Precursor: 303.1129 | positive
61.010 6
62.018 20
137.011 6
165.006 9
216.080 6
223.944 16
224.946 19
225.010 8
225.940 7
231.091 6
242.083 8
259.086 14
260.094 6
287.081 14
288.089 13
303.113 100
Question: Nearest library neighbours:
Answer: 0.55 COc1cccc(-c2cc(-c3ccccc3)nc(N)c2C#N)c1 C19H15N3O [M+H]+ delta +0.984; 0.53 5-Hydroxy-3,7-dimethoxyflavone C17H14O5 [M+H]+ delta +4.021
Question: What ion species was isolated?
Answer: [M+H]+
Question: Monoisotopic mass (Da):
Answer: 302.1055
Question: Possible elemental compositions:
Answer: C19H14N2O2 (+0.3 ppm), C12H19F4O2P (-0.8 ppm), C14H14F4N2O (+4.6 ppm); 26 CHNOPSFCl formulas within 5 ppm
Question: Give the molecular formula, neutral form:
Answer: C19H14N2O2
Question: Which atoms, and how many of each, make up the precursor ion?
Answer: C19H15N2O2+
Question: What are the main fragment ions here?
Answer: 288.089 C18H12N2O2+; 287.081 C18H11N2O2+; 260.094 C17H12N2O+; 259.086 C17H11N2O+; 242.083 C17H10N2+; 231.091 C16H11N2+; 216.080 C16H10N+
Question: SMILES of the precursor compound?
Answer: COc1nc2c(c(-c3ccco3)c1C#N)CCc1ccccc1-2
Question: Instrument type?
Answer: Orbitrap ID-X
Question: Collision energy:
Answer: NCE 20/30/60 merged
